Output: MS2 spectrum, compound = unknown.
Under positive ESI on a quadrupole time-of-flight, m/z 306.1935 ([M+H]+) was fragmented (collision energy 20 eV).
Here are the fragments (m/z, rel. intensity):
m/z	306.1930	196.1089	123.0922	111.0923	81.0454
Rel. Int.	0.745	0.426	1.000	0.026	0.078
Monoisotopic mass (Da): 305.1852. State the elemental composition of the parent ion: C15H24N5O2+. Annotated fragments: 196.1089 C9H14N3O2+, 123.0922 C7H11N2+, 81.0454 C4H5N2+. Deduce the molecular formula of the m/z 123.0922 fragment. C7H11N2+. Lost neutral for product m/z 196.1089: C6H10N2. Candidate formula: C15H23N5O2. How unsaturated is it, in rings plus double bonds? 7. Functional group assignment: alcohol; tertiary amine; pyrrolidine; imidazole; pyrazole. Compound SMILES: CC(C)n1ccnc1CN1CC(O)C(Oc2cnn(C)c2)C1.
